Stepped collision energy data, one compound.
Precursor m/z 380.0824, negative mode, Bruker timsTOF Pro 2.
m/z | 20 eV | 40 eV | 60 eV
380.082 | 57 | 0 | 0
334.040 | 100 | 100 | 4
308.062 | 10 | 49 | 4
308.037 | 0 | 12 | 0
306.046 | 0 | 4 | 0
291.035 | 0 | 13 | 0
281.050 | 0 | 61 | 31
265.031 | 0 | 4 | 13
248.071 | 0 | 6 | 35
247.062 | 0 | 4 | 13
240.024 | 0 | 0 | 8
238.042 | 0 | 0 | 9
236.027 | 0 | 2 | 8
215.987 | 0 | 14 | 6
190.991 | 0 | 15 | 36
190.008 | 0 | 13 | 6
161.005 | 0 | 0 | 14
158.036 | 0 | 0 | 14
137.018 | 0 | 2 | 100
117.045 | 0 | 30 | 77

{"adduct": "[M-H]-", "fragments": "334.040 C16H8N5O2S-; 308.062 C15H10N5OS-; 291.035 C15H7N4OS-; 215.987 C9H2N3O2S-; 190.991 C8H3N2O2S-; 190.008 C8H4N3OS-; 158.036 C8H4N3O-; 117.045 C7H5N2-", "formula": "C18H15N5O3S", "smiles": "CCOC(=O)Nc1nc2ccc(NC(=O)c3ccnc4[nH]ccc34)cc2s1", "name": "ethyl N-(6-{1H-pyrrolo[2,3-b]pyridine-4-amido}-1,3-benzothiazol-2-yl)carbamate"}
